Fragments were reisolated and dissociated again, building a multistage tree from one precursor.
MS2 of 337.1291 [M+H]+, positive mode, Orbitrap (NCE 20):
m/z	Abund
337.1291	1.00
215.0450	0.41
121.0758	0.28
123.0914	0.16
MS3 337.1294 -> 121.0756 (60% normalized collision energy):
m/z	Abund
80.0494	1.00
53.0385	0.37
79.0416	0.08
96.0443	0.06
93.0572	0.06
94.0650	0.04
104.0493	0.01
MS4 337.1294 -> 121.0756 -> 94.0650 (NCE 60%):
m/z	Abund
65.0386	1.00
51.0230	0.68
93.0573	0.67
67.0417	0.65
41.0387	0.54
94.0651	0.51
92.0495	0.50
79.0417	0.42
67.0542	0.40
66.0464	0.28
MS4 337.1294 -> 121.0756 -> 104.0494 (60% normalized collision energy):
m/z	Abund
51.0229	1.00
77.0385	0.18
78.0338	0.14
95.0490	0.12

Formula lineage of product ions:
C18H17N4O3+ -(C11H8N2O3)-> C7H9N2+ -(CHN)-> C6H8N+
C18H17N4O3+ -(C11H8N2O3)-> C7H9N2+ -(H3N)-> C7H6N+
What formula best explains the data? C18H16N4O3
Molecular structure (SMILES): c1n[nH]c(-c2ccc3c(c2)OCO3)c1C(=O)N(C)Cc1ccncc1
Compound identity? 5-(1,3-dioxaindan-5-yl)-N-methyl-N-[(pyridin-4-yl)methyl]-1H-pyrazole-4-carboxamide
